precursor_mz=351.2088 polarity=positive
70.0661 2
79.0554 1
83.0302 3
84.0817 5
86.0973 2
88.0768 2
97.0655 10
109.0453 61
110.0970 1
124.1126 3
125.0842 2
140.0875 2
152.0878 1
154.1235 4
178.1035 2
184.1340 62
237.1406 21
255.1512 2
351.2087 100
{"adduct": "[M+H]+", "neutral_mass": "350.2006", "candidate_formulas": "C21H31ClO2 (+0.8 ppm), C19H27FN2O3 (+2.7 ppm), C15H26N8S (+4.0 ppm), C22H26N2O2 (+6.0 ppm); 34 CHNOPSFCl formulas within 10 ppm", "formula": "C19H27FN2O3", "fragments": "237.1406 C13H18FN2O+; 184.1340 C10H18NO2+; 109.0453 C7H6F+; 97.0655 C6H9O+; 84.0817 C5H10N+", "name": "N-[(4-fluorophenyl)methyl]-N-methyl-2-{2-methyl-1,9-dioxa-4-azaspiro[5.5]undecan-4-yl}acetamide", "smiles": "CC1CN(CC(=O)N(C)Cc2ccc(F)cc2)CC2(CCOCC2)O1", "instrument": "Bruker timsTOF Pro 2", "collision_energy": "20/40/60 eV combined", "ccs": "187.6"}
